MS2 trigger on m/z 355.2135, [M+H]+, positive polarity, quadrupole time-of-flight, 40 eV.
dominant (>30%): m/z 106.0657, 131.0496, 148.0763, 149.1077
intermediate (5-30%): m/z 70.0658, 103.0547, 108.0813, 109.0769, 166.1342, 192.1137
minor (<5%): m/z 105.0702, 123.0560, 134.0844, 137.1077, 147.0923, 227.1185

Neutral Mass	354.2056
Candidate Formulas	C13H26N10S (-0.1 ppm), C20H26N4O2 (+1.8 ppm), C10H24F2N10O2 (+3.0 ppm); 41 CHNOPSFCl formulas within 10 ppm
Formula	C20H26N4O2
Fragments	149.1077 C9H13N2+; 131.0496 C9H7O+; 106.0657 C7H8N+
Smiles	CC(=O)NC(CC(=O)N1CCCC1c1c(C)n[nH]c1C)c1ccccc1
